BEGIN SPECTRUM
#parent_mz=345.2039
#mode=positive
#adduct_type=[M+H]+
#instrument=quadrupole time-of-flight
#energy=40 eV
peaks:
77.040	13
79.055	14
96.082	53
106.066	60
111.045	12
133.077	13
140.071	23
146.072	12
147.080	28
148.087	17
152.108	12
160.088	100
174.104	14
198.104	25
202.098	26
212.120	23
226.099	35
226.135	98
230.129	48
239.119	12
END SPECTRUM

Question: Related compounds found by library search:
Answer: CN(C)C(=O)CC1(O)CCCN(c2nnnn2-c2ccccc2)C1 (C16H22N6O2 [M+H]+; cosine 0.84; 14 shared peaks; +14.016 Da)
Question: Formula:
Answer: C17H24N6O2
Question: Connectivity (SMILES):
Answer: Cc1ccc(-n2nnnc2N2CCCC(O)(CC(=O)N(C)C)C2)cc1
Question: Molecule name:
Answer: 2-{3-hydroxy-1-[1-(4-methylphenyl)-1H-1,2,3,4-tetrazol-5-yl]piperidin-3-yl}-N,N-dimethylacetamide
